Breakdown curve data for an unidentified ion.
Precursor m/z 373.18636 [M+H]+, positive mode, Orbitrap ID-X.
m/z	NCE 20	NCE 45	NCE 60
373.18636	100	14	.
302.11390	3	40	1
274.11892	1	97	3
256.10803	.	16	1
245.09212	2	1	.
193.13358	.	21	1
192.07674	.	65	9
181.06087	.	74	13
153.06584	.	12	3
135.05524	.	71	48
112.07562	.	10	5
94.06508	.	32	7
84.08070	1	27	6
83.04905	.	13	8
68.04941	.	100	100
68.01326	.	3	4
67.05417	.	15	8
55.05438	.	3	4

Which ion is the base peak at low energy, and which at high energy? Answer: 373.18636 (C19H25N4O4+) and 68.04941 (C4H6N+), respectively.
Formula:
C19H24N4O4
SMILES:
O=C(c1cc(=O)[nH]c(C2CC2)n1)N1CC2COCC2(C(=O)N2CCCC2)C1
